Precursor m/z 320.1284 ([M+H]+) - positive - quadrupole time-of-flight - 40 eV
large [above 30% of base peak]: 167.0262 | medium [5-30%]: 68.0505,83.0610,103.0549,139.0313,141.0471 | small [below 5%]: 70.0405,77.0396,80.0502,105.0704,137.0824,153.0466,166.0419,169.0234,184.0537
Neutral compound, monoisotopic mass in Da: 319.1200. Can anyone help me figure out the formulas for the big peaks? 167.0262 C9H8ClO+; 139.0313 C8H8Cl+; 103.0549 C8H7+. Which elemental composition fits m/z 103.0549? C8H7+. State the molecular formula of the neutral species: C15H18ClN5O. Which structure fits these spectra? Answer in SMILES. Cc1cc(Cl)c(C(=O)NC2CNCC2n2ccnn2)cc1C.
